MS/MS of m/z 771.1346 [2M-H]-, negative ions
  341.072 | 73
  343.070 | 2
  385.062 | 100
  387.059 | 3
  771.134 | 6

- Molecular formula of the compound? C16H19ClN2O5S
- MS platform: Bruker timsTOF Pro 2
- Which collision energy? stepped 20/40/60 eV
- Collision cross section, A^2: 261.4
